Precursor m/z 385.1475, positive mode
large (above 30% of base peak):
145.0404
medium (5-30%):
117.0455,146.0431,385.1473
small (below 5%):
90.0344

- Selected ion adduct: [M+H]+
- Candidate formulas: C20H18F2N4O2 (+1.1 ppm), C13H24F4O8 (-1.3 ppm), C21H27Cl2FO (-5.4 ppm), C12H26Cl2N8S (+6.3 ppm), C18H28Cl2F2O2 (-8.4 ppm); 124 CHNOPSFCl formulas within 10 ppm
- Best-fit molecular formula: C20H18F2N4O2
- Which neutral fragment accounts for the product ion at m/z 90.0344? C14H15F2N3O2
- Resolved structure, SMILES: c1ccn2ncc(C(=O)NC3CCCN(Cc4ccc(F)cc4F)C3=O)c2c1
- Instrument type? Bruker timsTOF Pro 2
- Which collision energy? 20/40/60 eV combined
- Collision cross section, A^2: 189.9
